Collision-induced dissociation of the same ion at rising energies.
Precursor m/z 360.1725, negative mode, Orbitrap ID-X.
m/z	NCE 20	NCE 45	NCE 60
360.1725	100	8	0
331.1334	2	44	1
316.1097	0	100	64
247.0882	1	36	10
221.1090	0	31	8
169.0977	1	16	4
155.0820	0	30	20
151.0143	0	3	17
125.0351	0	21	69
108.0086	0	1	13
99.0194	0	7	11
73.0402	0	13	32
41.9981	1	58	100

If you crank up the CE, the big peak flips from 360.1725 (C19H23FN3O3-) to 41.9981 (CNO-).
{"adduct": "[M-H]-", "fragments": "331.1334 C17H18FN3O3-, 169.0977 C8H13N2O2-, 155.0820 C7H11N2O2-, 151.0143 C6H3N2O3-, 125.0351 C5H5N2O2-, 108.0086 C5H2NO2-, 99.0194 C3H3N2O2-, 73.0402 C2H5N2O-", "formula": "C19H24FN3O3", "smiles": "CCC1(CC)NC(=O)N(CC(=O)NC2CCCc3ccc(F)cc32)C1=O"}
